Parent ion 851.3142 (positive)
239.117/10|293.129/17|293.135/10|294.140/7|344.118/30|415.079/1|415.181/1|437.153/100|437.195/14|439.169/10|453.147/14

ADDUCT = [2M+Na]+
FORMULA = C22H26N2O4S
NAME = N-[1-(cyclopropanesulfonyl)piperidin-4-yl]-2-phenoxy-2-phenylacetamide
SMILES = O=S(=O)(C1CC1)N1CCC(NC(=O)C(Oc2ccccc2)c2ccccc2)CC1
INSTRUMENT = Bruker timsTOF Pro 2
COLLISION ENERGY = 60 eV
CCS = 275.4
